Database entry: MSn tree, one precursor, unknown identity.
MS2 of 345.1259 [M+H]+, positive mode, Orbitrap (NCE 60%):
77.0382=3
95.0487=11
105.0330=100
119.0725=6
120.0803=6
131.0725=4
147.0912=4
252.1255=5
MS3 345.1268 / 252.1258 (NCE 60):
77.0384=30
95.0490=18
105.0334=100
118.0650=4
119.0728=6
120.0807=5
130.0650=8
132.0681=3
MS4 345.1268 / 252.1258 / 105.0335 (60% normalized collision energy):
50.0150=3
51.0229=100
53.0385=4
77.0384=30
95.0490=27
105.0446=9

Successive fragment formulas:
C18H21N2O3S+, minus C2H5O2S gives C16H16N2O+, minus C9H11N2 gives C7H5O+
FORMULA: C18H20N2O3S
SMILES: CCS(=O)(=O)Nc1ccc2c(c1)CN(C(=O)c1ccccc1)CC2
